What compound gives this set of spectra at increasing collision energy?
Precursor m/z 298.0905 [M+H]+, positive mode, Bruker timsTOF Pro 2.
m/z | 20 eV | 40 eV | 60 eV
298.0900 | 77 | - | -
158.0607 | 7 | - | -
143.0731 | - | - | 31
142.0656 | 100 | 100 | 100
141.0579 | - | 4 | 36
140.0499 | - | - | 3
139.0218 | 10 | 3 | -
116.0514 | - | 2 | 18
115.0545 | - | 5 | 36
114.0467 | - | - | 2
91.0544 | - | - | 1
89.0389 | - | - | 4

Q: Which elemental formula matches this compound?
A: C17H15NO2S
Q: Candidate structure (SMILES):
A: Cc1ccc(S(=O)(=O)Cc2cccc3cccnc23)cc1
Q: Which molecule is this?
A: 8-[(4-methylbenzenesulfonyl)methyl]quinoline
